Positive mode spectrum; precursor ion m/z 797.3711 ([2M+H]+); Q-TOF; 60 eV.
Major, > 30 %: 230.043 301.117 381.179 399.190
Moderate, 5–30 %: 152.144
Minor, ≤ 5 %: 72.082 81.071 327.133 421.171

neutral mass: 398.1817
formula: C20H25F3N2O3
fragments: 230.043 C10H7F3NO2+, 152.144 C10H18N+, 81.071 C6H9+
smiles: O=C(c1cc(NC(C)=O)cc(C(F)(F)F)c1)N1CC(C)(C)OC2(CCCC2)C1
name: N-(3-{7,7-dimethyl-6-oxa-9-azaspiro[4.5]decane-9-carbonyl}-5-(trifluoromethyl)phenyl)acetamide
